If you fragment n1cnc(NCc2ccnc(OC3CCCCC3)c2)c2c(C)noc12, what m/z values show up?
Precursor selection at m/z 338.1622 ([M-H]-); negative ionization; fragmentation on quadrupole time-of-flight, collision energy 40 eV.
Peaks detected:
```
338.1615: 0.07 (C18H20N5O2-)
311.1516: 0.09 (C17H19N4O2-)
256.0847: 0.67 (C12H10N5O2-)
254.0686: 0.34 (C12H8N5O2-)
240.0550: 0.21
239.0581: 0.05 (C12H7N4O2-)
229.0726: 0.19
228.0657: 0.05
215.0579: 0.20
213.0780: 0.14
202.0613: 0.03
201.0775: 0.04
199.0625: 0.04
187.0619: 0.05
161.0466: 0.72 (C7H5N4O-)
148.0391: 1.00
147.0314: 0.09 (C6H3N4O-)
135.0306: 0.04 (C5H3N4O-)
134.0351: 0.04 (C6H4N3O-)
```
